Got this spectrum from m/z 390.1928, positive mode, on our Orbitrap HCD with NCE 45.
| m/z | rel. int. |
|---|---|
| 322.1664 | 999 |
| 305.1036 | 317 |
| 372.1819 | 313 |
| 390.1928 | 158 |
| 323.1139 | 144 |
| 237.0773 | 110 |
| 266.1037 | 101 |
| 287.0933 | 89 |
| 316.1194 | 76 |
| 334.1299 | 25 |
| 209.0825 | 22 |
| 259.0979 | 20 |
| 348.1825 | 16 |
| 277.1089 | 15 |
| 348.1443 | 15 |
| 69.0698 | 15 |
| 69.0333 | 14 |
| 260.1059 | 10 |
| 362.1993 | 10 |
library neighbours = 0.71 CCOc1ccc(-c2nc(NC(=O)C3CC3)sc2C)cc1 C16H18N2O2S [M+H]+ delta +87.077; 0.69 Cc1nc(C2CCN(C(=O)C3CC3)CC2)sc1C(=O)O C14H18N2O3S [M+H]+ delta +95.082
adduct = [M+H]+
formula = C22H23N5O2
class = Phenylpyridines
groups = amide, benzene ring, pyridine
smiles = CC1(C)CN(C(=O)c2ccc(-c3cccc4nc(NC(=O)C5CC5)nn34)cc2)C1
name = Solcitinib
